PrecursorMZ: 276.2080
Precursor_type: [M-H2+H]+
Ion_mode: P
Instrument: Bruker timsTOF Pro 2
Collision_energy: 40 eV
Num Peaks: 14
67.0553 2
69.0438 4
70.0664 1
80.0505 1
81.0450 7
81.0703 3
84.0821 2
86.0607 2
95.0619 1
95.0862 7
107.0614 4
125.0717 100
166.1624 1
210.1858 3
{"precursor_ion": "C16H26N3O+", "formula": "C16H27N3O", "rdbe": "5", "groups": "alcohol; tertiary amine; pyrrolidine; pyrazole", "name": "1-(2-cyclohexylpyrrolidin-1-yl)-3-(1H-pyrazol-1-yl)propan-2-ol", "smiles": "OC(CN1CCCC1C1CCCCC1)Cn1cccn1"}
